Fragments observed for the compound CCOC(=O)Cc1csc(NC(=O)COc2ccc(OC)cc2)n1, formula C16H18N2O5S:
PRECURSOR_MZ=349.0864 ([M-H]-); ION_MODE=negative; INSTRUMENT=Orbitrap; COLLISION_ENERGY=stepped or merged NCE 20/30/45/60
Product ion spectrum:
**big peaks [above 30% of base peak]** 108.0210 [C6H4O2-]; 137.9886 [C5H2N2OS-]; 349.0863 [C16H17N2O5S-]
**mid-size peaks [5-30%]** 123.0444 [C7H7O2-]; 184.0301; 185.0383 [C7H9N2O2S-]; 205.0612
